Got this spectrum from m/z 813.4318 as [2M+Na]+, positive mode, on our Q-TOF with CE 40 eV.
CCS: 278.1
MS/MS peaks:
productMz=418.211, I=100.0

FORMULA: C23H29N3O3
PRECURSOR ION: C46H58N6NaO6+
FRAGMENTS: 418.211 C23H29N3NaO3+
SMILES: CCN(CC)C(=O)C(NC(=O)N(Cc1cccc(O)c1)C1CC1)c1ccccc1
